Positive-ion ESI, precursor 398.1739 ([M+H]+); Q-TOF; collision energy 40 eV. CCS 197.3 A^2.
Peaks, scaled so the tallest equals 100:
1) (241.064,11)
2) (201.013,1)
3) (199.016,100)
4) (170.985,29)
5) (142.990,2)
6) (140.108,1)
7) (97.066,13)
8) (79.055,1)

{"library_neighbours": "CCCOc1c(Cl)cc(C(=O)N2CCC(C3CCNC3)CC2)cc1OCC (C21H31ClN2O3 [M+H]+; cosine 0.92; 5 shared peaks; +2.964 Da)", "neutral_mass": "397.1656", "candidate_formulas": "C12H25F5N5O2P (+0.1 ppm), C20H28ClNO5 (+2.6 ppm), C24H22F3NO (+3.2 ppm), C15H29Cl2N5O3 (+4.7 ppm), C16H21F6N5 (-8.8 ppm); 104 CHNOPSFCl formulas within 10 ppm", "formula": "C20H28ClNO5", "precursor_ion": "C20H29ClNO5+", "smiles": "CCCOc1c(Cl)cc(C(=O)N2CCOC3(CCCOC3)C2)cc1OCC", "name": "4-(3-chloro-5-ethoxy-4-propoxybenzoyl)-1,8-dioxa-4-azaspiro[5.5]undecane"}
